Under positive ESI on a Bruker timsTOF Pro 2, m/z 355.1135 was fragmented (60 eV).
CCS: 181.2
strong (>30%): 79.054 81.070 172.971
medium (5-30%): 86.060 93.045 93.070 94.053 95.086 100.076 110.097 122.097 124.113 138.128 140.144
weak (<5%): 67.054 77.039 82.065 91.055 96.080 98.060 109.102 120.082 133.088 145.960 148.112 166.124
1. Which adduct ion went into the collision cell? [M+H]+
2. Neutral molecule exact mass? 354.1055
3. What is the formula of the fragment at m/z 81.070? C6H9+
4. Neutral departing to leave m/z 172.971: C10H18N2O
5. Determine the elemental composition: C15H23BrN4O
6. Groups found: urea; pyrrolidine; pyrazole; aryl bromide
7. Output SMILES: Cn1cc(Br)c(CNC(=O)N2CCC(C3CCCC3)C2)n1
